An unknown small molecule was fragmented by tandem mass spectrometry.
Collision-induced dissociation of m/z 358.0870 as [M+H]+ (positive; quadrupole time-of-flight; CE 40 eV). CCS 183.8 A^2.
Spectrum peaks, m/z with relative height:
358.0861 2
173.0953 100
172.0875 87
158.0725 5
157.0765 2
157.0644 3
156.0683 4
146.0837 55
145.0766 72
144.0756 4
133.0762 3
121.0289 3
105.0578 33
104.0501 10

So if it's [M+H]+, the molecule itself is 358.0870 - 1.0073 = 357.0797 Da.
Formula: C17H15N3O4S, +3.9 ppm, RDBE 12 (one of 110 candidates at 10 ppm).
Fragment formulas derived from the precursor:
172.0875 C10H10N3+, loss of C7H6O4S
158.0725 C9H8N3+, loss of C8H8O4S
145.0766 C9H9N2+, loss of C8H7NO4S
105.0578 C7H7N+, loss of C10H9N2O4S
104.0501 C7H6N+, loss of C10H10N2O4S
The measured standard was N-[2-methyl-5-(1H-pyrazol-1-yl)phenyl]-1,3-dioxaindane-5-sulfonamide (C17H15N3O4S), SMILES Cc1ccc(-n2cccn2)cc1NS(=O)(=O)c1ccc2c(c1)OCO2.
